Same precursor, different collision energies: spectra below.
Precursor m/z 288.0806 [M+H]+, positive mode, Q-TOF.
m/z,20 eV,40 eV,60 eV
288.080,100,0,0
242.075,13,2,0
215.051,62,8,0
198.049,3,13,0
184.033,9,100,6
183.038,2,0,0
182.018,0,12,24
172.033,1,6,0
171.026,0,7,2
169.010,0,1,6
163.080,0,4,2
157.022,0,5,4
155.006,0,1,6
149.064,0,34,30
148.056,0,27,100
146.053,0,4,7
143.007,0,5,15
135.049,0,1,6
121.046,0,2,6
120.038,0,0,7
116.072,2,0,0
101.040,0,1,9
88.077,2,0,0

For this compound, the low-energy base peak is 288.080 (C13H16ClFNO3+) and the high-energy base peak is 148.056 (C9H7FN+).
Q: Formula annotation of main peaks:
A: 242.075 C12H14ClFNO+, 198.049 C10H10ClFN+, 184.033 C9H8ClFN+, 182.018 C9H6ClFN+, 149.064 C9H8FN+, 148.056 C9H7FN+, 143.007 C7H5ClF+
Q: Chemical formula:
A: C13H15ClFNO3
Q: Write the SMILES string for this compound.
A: CC(C(=O)O)N1CCOC(c2ccc(F)c(Cl)c2)C1
Q: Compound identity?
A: 2-[2-(3-chloro-4-fluorophenyl)morpholin-4-yl]propanoic acid
